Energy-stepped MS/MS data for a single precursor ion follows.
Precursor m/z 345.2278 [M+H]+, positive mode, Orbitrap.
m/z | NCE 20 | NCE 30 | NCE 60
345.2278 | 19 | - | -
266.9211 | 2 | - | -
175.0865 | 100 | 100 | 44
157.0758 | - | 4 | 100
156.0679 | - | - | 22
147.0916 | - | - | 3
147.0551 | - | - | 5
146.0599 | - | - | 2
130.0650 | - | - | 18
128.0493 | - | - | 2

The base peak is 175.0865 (C10H11N2O+) when the collision energy is low and 157.0758 (C10H9N2+) when it is high.
FRAGMENTS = 175.0865 C10H11N2O+, 157.0758 C10H9N2+, 156.0679 C10H8N2+, 130.0650 C9H8N+
FORMULA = C19H28N4O2
SMILES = CC(C)C(=O)NC1CCCN(C(=O)c2cccnc2N2CCCC2)C1
